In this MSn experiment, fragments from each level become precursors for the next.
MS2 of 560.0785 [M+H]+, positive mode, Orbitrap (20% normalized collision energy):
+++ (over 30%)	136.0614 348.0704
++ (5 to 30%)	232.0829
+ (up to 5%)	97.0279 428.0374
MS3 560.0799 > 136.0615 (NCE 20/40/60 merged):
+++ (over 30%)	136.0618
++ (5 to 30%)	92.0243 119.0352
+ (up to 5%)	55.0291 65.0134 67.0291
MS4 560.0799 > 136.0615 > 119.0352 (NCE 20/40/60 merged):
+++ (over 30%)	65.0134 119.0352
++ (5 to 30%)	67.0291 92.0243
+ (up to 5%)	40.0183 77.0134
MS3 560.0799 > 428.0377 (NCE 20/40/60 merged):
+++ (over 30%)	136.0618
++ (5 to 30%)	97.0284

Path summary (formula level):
C15H24N5O14P2+ -(C10H18O14P2)-> C5H6N5+ -(H3N)-> C5H3N4+
C15H24N5O14P2+ -(C5H8O4)-> C10H16N5O10P2+
1. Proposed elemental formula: C15H23N5O14P2
2. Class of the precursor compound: Purine ribonucleotides
3. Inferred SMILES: c1nc2c(N)ncnc2n1C1OC(COP(=O)(O)OP(=O)(O)OCC(O)C(O)C(O)C=O)C(O)C1O
4. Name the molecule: Adenosine 5'-diphosphoribose
